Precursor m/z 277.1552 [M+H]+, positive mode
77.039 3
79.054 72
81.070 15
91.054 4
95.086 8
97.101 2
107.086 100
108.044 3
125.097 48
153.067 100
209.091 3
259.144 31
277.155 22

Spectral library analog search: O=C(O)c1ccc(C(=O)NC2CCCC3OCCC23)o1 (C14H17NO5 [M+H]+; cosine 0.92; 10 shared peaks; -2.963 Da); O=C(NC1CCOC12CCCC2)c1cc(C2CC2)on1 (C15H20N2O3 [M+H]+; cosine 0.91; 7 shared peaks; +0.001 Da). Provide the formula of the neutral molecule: C15H20N2O3. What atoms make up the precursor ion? C15H21N2O3+. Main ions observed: 259.144 C15H19N2O2+, 153.067 C7H9N2O2+, 125.097 C8H13O+, 107.086 C8H11+, 79.054 C6H7+. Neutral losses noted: H2O (water) to 259.144. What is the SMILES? O=C(NC1CCOC12CCCC2)c1cc(C2CC2)no1. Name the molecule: 3-cyclopropyl-N-{1-oxaspiro[4.4]nonan-4-yl}-1,2-oxazole-5-carboxamide. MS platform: Bruker timsTOF Pro 2. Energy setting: 20 eV. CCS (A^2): 167.7.
